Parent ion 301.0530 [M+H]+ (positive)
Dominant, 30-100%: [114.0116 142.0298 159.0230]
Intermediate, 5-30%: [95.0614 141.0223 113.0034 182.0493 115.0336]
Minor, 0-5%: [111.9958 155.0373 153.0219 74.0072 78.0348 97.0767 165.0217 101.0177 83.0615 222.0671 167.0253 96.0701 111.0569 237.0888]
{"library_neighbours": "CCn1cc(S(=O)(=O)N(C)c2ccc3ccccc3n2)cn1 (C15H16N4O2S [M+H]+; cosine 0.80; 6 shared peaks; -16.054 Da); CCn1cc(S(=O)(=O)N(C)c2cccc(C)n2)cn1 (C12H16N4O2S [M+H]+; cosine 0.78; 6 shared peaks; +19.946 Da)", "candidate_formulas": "C14H6F2N4O2 (-0.5 ppm), C9H7ClF2N8 (+2.3 ppm), C11H13ClN4O2S (+3.2 ppm); 66 CHNOPSFCl formulas within 10 ppm", "formula": "C11H13ClN4O2S", "fragments": "159.0230 C5H7N2O2S+; 115.0336 C4H7N2S+; 95.0614 C5H7N2+", "groups": "sulfonamide, pyridine, imidazole, aryl chloride", "smiles": "Cc1nc(S(=O)(=O)N(C)c2ccc(Cl)cn2)cn1C", "instrument": "Bruker timsTOF Pro 2", "collision_energy": "40 eV", "ccs": "162.9"}
